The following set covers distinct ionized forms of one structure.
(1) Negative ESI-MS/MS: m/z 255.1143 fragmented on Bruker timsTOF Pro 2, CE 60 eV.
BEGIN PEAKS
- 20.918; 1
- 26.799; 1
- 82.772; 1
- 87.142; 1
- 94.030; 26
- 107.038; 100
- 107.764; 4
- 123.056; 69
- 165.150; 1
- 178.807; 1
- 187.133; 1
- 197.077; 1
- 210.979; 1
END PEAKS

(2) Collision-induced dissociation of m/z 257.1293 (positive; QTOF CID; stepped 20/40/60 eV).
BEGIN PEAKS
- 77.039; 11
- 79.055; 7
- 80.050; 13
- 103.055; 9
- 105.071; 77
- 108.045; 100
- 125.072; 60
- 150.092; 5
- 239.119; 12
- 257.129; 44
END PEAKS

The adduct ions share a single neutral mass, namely 256.1216 from 255.1143 as [M-H]-; 256.1220 from 257.1293 as [M+H]+.
- Elemental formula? C15H16N2O2
- Which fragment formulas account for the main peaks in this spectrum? from the [M+H]+ precursor, 239.119 C15H15N2O+, 125.072 C6H9N2O+, 108.045 C6H6NO+, 105.071 C8H9+, 80.050 C5H6N+
- Assigned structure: Cc1cccc(CC(=O)NCc2ncccc2O)c1
- Name: N-[(3-hydroxypyridin-2-yl)methyl]-2-(3-methylphenyl)acetamide
